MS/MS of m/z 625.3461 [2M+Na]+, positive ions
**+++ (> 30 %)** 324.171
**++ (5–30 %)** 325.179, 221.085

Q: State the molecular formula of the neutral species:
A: C17H23N3O2
Q: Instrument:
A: Bruker timsTOF Pro 2
Q: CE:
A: 20 eV
Q: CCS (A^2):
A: 236.5
